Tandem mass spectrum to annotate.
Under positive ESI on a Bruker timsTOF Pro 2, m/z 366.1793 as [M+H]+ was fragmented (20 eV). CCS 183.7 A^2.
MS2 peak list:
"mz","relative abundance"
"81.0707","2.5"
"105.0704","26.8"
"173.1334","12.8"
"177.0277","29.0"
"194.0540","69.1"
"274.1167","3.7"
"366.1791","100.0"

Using [M+H]+, the arithmetic 366.1793 - 1.0073 gives 365.1720 Da for M.
Elemental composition C19H22F3N3O (+1.4 ppm, RDBE 9), picked from 57 formulas within 10 ppm.
Top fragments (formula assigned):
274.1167 C12H15F3N3O+, loss of C7H8
194.0540 C6H7F3N3O+, loss of C13H16
177.0277 C6H4F3N2O+, loss of C13H19N
105.0704 C8H9+, loss of C11H14F3N3O
Identified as Cc1cccc(C2(CNC(=O)c3cnn(CC(F)(F)F)c3)CCCC2)c1 (molecular formula C19H22F3N3O).
